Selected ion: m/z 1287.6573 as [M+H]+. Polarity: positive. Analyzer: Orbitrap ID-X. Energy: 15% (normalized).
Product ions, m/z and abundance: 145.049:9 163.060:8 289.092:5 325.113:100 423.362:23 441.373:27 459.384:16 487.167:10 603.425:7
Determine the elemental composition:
C60H102O29
Ion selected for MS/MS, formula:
C60H103O29+
Structure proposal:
CC(CCC(OC1OC(COC2OC(CO)C(O)C(O)C2O)C(O)C(O)C1OC1OC(CO)C(O)C(O)C1O)C(C)(C)O)C1CCC2(C)C3CC=C4C(CCC(OC5OC(CO)C(OC6OC(CO)C(O)C(O)C6O)C(O)C5O)C4(C)C)C3(C)C(O)CC12C
Which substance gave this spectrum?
Isomogroside V
